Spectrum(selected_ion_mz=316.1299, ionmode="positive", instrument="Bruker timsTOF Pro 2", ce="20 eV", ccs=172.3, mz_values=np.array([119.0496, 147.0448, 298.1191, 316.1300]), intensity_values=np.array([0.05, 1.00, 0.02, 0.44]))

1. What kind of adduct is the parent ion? [M+H]+
2. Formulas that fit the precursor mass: C16H17N3O4 (+2.3 ppm), C16H18ClN5 (-7.8 ppm), C11H15F2N7O2 (-9.2 ppm); 44 CHNOPSFCl formulas within 10 ppm
3. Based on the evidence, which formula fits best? C16H17N3O4
4. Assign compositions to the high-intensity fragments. 147.0448 C9H7O2+; 119.0496 C8H7O+
5. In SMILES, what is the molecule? O(c1cn[nH]c1)C1COCC1NC(=O)c1ccc2c(c1)COC2
